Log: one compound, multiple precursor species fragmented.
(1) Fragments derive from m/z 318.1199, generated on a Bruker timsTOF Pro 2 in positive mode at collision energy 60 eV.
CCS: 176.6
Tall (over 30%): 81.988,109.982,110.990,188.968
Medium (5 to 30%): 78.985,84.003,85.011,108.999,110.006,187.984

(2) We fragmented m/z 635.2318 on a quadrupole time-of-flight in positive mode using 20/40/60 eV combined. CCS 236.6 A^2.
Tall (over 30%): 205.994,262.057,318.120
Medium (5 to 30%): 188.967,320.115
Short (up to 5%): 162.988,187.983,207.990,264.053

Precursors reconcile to 317.1126 from 318.1199 as [M+H]+, 317.1123 from 635.2318 as [2M+H]+.
Question: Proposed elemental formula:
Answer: C14H23NO3S2
Question: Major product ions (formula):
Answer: from the [2M+H]+ precursor, 318.120 C14H24NO3S2+; 262.057 C10H16NO3S2+; 205.994 C6H8NO3S2+; 188.967 C6H5O3S2+; 162.988 C5H7O2S2+
Question: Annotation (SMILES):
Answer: CCC(C)N(C(=O)c1cc(S(C)(=O)=O)cs1)C(C)CC
